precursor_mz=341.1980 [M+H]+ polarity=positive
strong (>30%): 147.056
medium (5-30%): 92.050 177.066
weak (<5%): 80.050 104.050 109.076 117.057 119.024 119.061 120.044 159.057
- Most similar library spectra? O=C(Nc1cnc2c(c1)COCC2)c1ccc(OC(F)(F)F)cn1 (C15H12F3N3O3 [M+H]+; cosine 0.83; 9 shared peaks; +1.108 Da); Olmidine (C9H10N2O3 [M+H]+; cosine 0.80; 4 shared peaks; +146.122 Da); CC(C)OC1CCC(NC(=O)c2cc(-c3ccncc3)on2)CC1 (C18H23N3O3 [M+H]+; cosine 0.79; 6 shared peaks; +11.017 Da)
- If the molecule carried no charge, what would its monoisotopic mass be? 340.1899
- Elemental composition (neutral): C19H24N4O2
- Structure, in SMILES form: CC(C)CN(Cc1ccccn1)C(=O)Nc1cnc2c(c1)COCC2
- What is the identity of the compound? 3-(2-methylpropyl)-1-{5H,7H,8H-pyrano[4,3-b]pyridin-3-yl}-3-[(pyridin-2-yl)methyl]urea
- MS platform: Bruker timsTOF Pro 2
- CE: 60 eV
- CCS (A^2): 187.4
